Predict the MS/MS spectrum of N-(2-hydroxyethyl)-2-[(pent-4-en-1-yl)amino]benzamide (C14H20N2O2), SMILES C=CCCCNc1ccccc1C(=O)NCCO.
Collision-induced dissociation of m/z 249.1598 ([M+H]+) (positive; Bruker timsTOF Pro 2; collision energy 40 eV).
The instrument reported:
77.0387:0.07 [C6H5+]
91.0541:0.08 [C7H7+]
104.0497:0.50 [C7H6N+]
106.0651:0.11 [C7H8N+]
117.0580:0.05 [C8H7N+]
118.0655:0.38 [C8H8N+]
119.0731:0.41 [C8H9N+]
128.0554:0.14
130.0657:0.47 [C9H8N+]
132.0447:0.15 [C8H6NO+]
133.0520:0.10 [C8H7NO+]
134.0600:0.12 [C8H8NO+]
142.0663:0.11 [C10H8N+]
143.0736:0.05 [C10H9N+]
145.0879:0.05 [C10H11N+]
146.0606:0.45 [C9H8NO+]
154.0664:0.10
155.0728:0.09
168.0813:0.09 [C12H10N+]
170.0971:1.00 [C12H12N+]
CCS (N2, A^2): 159.3
